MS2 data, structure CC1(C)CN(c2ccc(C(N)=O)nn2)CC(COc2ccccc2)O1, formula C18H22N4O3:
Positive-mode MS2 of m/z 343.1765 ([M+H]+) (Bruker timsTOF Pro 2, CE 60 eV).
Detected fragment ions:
77.039   87, 79.030   58, 79.055   35, 103.055   25, 105.071   54, 119.061   20, 120.057   43, 132.056   21, 133.070   23, 134.035   37, 134.072   70, 146.072   29, 148.087   33, 151.062   100, 177.078   83, 191.094   39.
Collision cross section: 181.8
